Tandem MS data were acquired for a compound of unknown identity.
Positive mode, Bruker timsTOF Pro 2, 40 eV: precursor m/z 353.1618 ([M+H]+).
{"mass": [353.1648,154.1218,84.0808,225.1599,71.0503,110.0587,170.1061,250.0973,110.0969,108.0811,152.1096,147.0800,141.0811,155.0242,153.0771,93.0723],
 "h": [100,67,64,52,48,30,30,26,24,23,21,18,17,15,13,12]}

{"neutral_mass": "352.1554", "precursor_ion": "C18H26ClN2O3+", "fragments": "225.1599 C12H21N2O2+; 154.1218 C9H16NO+; 110.0587 C6H8NO+; 84.0808 C5H10N+; 71.0503 C4H7O+", "diagnostic_ions": "84.0808 = tetrahydropyridinium (piperidine type)", "formula": "C18H25ClN2O3", "rdbe": "7", "groups": "amide; tertiary amine; benzene ring; piperidine; aryl chloride", "smiles": "NC(=O)C1CCOC1C1CCN(CCOc2ccc(Cl)cc2)CC1", "name": "(2R,3S)-2-{1-[2-(4-chlorophenoxy)ethyl]piperidin-4-yl}oxolane-3-carboxamide"}
